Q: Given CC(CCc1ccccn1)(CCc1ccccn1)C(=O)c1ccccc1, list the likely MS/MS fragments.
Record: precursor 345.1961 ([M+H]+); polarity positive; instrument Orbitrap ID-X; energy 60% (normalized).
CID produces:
[[93.057]=9[C6H7N+]  [94.065]=2[C6H8N+]  [96.044]=3  [106.065]=100[C7H8N+]  [110.060]=2  [129.070]=3[C10H9+]  [132.081]=3[C9H10N+]  [234.128]=3[C17H16N+]]
